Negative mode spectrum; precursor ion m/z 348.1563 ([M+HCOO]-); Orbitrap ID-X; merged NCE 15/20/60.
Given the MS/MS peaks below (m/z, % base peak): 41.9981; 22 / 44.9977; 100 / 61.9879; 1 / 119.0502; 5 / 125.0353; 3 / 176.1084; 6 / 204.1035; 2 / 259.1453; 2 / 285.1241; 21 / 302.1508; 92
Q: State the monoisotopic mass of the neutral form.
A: 303.1583
Q: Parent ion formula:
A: C17H22N3O5-
Q: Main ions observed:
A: 302.1508 C16H20N3O3-, 285.1241 C16H17N2O3-, 176.1084 C11H14NO-, 119.0502 C8H7O-, 41.9981 CNO-
Q: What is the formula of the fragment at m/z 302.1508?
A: C16H20N3O3-
Q: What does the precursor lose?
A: CH2O2 (formic acid from the adduct) to 302.1508
Q: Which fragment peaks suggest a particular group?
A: 41.9981 = cyanate
Q: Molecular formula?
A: C16H21N3O3
Q: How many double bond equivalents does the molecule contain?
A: 8
Q: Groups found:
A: amide, phenol, urea, benzene ring, piperidine
Q: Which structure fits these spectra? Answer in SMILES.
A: C1CC1(NC(N)=O)C(=O)N1CCC(c2ccc(O)cc2)CC1
